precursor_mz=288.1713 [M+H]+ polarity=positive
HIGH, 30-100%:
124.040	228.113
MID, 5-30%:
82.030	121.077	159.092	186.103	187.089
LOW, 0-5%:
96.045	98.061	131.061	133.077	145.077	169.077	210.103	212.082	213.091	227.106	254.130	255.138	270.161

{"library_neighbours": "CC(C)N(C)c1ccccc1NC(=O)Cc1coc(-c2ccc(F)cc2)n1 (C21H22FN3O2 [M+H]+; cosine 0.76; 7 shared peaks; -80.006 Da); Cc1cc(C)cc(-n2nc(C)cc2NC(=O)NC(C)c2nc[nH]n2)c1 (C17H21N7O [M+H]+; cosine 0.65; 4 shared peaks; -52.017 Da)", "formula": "C16H21N3O2", "smiles": "Cc1nc(C(=O)Nc2ccccc2N(C)C(C)C)c(C)o1", "instrument": "Bruker timsTOF Pro 2", "collision_energy": "40 eV", "ccs": "167.9"}
